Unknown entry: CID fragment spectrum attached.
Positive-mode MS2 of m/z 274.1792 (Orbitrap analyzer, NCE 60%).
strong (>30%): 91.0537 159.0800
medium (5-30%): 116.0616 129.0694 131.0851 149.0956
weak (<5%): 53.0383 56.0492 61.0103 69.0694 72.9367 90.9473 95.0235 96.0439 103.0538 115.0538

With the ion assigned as [M+H]+, the free molecule has mass 274.1792 - 1.0073 = 273.1719.
Q: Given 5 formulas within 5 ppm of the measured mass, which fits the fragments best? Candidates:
C12H24ClN5 -0.4 ppm, 2%
C7H21F2N7O2 -2.0 ppm, 16%
C10H20FN7O +2.1 ppm, 83%
C17H23NO2 -3.5 ppm, 97%
Record: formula C17H23NO2; mass accuracy -3.5 ppm; RDBE 7; chosen by fragment support.
Main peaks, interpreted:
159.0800 C11H11O+, loss of C6H13NO
131.0851 C10H11+, loss of C7H13NO2
129.0694 C10H9+, loss of C7H15NO2
116.0616 C9H8+, loss of C8H16NO2
91.0537 C7H7+, loss of C10H17NO2; benzyl/tropylium
Annotation: CC1(O)CCCN(C(=O)c2ccc3c(c2)CCCC3)C1, C17H23NO2
